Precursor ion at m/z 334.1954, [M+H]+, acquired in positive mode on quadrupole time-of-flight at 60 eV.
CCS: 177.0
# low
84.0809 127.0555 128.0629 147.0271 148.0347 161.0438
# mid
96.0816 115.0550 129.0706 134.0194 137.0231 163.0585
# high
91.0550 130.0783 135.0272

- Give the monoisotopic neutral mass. 333.1875
- Precursor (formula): C18H28N3OS+
- Identify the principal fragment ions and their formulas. 163.0585 C10H11S+, 135.0272 C8H7S+, 134.0194 C8H6S+, 130.0783 C10H10+, 129.0706 C10H9+, 115.0550 C9H7+, 96.0816 C6H10N+, 91.0550 C7H7+
- m/z 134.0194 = C8H6S+
- Proposed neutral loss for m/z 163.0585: C8H17N3O
- Characteristic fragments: 91.0550 = benzyl/tropylium
- Empirical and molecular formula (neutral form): C18H27N3OS
- Degrees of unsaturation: 7
- Groups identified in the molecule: amide, secondary amine, tertiary amine, thioether, benzene ring, piperidine
- What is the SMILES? C1(NC2CCCSc3ccccc32)CCN(CC(=O)NC)CC1
- Name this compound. N-methyl-2-{4-[(2,3,4,5-tetrahydro-1-benzothiepin-5-yl)amino]piperidin-1-yl}acetamide
